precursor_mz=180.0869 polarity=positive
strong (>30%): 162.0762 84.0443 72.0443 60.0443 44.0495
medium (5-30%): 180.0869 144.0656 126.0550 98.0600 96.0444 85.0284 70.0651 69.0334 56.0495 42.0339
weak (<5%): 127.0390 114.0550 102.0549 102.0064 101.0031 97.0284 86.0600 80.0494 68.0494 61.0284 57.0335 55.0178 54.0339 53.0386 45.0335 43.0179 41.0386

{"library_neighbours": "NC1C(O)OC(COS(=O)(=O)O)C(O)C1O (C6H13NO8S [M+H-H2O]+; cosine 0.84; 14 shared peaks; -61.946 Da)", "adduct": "[M+H]+", "candidate_formulas": "C6H13NO5 (+1.4 ppm), C7H17NS2 (-3.5 ppm)", "formula": "C6H13NO5", "fragments": "162.0762 C6H12NO4+; 84.0443 C4H6NO+; 72.0443 C3H6NO+; 60.0443 C2H6NO+; 44.0495 C2H6N+", "np_class": "Carbohydrates > Aminosugars and aminoglycosides > Aminosugars", "smiles": "NC(C=O)C(O)C(O)C(O)CO", "reported_from": "Escherichia coli", "instrument": "Orbitrap ID-X, MSn scans merged into one pseudo-MS2", "collision_energy": "stepped or merged NCE 15/20/40/60"}
